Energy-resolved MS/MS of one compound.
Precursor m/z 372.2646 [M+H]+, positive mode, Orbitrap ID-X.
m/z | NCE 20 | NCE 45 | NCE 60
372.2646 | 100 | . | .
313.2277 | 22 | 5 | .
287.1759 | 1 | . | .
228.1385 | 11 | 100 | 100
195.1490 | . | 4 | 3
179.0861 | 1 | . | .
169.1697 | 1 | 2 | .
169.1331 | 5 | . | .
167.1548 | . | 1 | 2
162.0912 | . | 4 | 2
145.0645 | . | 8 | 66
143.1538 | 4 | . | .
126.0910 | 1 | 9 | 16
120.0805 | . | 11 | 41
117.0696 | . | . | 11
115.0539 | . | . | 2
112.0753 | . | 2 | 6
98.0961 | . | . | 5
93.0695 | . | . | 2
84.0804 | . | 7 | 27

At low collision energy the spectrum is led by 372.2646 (C22H34N3O2+); at high energy, 228.1385 (C15H18NO+) takes over.
FRAGMENTS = 313.2277 C20H29N2O+, 228.1385 C15H18NO+, 145.0645 C10H9O+, 126.0910 C7H12NO+, 120.0805 C8H10N+, 117.0696 C9H9+, 84.0804 C5H10N+
FORMULA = C22H33N3O2
SMILES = C(=O)(CC(NC(C)=O)c1ccc(C)cc1)N1CCCC1CN1CCCCC1
